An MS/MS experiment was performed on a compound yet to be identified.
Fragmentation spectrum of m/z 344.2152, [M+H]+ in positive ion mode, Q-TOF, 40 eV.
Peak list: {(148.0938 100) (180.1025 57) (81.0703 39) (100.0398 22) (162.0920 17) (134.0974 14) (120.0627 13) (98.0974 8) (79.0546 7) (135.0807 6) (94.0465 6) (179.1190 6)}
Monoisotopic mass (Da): 343.2071
Q: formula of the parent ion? C17H28F2N3O2+
List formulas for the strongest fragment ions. 180.1025 C10H14NO2+, 148.0938 C7H12F2N+, 81.0703 C6H9+
Any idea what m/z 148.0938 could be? C7H12F2N+
The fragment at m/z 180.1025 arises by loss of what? C7H14F2N2
Which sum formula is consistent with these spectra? C17H27F2N3O2
Ring/double-bond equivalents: 5
List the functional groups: amide; tertiary amine; piperidine
Annotation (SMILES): CC(C)(C)c1cnc(CCC(=O)NC2CCN(CC(F)F)CC2)o1
